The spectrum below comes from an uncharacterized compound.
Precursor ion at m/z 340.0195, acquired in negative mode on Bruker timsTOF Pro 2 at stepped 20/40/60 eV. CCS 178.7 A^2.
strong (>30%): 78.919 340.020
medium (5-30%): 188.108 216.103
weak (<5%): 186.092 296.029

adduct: [M-H]-
formula: C14H16BrNO4
smiles: COc1ccc(C(C)NC(=O)C2(C(=O)O)CC2)cc1Br
name: 1-{[1-(3-bromo-4-methoxyphenyl)ethyl]carbamoyl}cyclopropane-1-carboxylic acid
